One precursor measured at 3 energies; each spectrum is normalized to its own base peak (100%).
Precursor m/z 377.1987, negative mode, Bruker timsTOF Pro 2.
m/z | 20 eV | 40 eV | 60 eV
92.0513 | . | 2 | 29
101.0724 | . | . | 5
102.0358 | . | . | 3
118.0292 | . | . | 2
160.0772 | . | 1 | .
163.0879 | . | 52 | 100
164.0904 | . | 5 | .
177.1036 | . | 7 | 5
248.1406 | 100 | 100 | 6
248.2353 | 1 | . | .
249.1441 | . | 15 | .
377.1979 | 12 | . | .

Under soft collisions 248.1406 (C13H18N3O2-) leads; under hard collisions 163.0879 (C9H11N2O-) leads.
{"adduct": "[M-H]-", "fragments": "248.1406 C13H18N3O2-; 163.0879 C9H11N2O-; 92.0513 C6H6N-", "formula": "C22H26N4O2", "smiles": "c1cc2cc(CN(CC)CC(=O)Nc3cccc(C(=O)NCC)c3)ccc2[nH]1", "name": "N-ethyl-3-(2-{ethyl[(1H-indol-5-yl)methyl]amino}acetamido)benzamide"}
